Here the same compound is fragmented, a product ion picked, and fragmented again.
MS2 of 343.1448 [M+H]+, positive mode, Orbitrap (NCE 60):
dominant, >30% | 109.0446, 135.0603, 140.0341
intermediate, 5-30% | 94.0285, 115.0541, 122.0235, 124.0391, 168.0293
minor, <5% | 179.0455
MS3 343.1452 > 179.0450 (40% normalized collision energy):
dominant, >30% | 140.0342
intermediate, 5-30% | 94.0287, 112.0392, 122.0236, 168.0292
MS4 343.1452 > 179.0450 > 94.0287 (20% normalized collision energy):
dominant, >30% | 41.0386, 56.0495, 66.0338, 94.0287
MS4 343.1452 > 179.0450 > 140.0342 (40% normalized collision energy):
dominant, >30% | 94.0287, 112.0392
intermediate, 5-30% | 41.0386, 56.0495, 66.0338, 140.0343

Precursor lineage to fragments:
C19H20FN2O3+ -(C11H13F)-> C8H7N2O3+ -(C3H3NO2)-> C5H4NO+
C19H20FN2O3+ -(C11H13F)-> C8H7N2O3+ -(C2HN)-> C6H6NO3+
Best-fit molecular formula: C19H19FN2O3
Identify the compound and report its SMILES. Fc1ccc(CC2CCCCN2C(=O)c2cccc(C(=O)O)n2)cc1
